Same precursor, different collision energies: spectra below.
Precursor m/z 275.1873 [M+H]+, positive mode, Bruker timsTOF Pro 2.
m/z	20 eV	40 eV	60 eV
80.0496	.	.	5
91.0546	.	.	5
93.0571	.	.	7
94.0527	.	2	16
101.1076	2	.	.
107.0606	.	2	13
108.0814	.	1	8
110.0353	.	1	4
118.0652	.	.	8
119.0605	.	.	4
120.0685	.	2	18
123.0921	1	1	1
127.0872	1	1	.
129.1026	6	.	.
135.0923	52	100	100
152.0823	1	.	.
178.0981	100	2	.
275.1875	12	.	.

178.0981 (C9H12N3O+) dominates at low energy and 135.0923 (C8H11N2+) at high energy.
1. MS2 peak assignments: 178.0981 C9H12N3O+; 135.0923 C8H11N2+; 120.0685 C7H8N2+; 107.0606 C6H7N2+; 94.0527 C5H6N2+
2. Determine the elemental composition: C15H22N4O
3. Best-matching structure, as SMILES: C=CCN(CC=C)C(=O)NCc1cn2c(n1)CCCC2
